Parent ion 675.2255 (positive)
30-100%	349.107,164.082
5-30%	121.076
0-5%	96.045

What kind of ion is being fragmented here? [2M+Na]+
State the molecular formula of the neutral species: C17H15FN4O2
Assign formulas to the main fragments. 349.107 C17H15FN4NaO2+; 121.076 C7H9N2+
What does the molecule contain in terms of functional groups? amide, benzene ring, pyrrolidine, pyrazole, aryl fluoride
Exam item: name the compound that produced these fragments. 5-(2-fluorophenyl)-3-[3-(1H-pyrazol-1-yl)pyrrolidine-1-carbonyl]-1,2-oxazole
What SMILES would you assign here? n1(C2CCN(C(=O)c3cc(-c4ccccc4F)on3)C2)cccn1
MS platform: Bruker timsTOF Pro 2
Energy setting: 60 eV
Collision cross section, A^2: 260.5
